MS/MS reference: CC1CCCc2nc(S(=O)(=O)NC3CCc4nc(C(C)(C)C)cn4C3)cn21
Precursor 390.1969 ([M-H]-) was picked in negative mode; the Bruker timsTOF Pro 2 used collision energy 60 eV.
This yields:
Product m/z, Relative intensity
63.9637, 0.04
77.9667, 0.53
107.0470, 0.06
107.0501, 0.04
121.0634, 0.03
134.0744, 0.02
135.0933, 0.80
150.1031, 0.04
150.1079, 0.06
190.1328, 0.03
199.0551, 0.34
214.0655, 1.00
CCS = 209.4
